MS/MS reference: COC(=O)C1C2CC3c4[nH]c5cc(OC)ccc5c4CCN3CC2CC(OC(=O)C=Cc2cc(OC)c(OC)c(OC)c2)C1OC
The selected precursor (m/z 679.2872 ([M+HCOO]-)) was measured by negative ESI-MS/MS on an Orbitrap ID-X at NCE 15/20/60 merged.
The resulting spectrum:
strong [above 30% of base peak] | 633.2791 [C35H41N2O9-]; 237.0757 [C12H13O5-]; 147.0084; 190.0266; 119.0135
medium [5-30%] | 163.0397 [C9H7O3-]; 134.0369 [C8H6O2-]
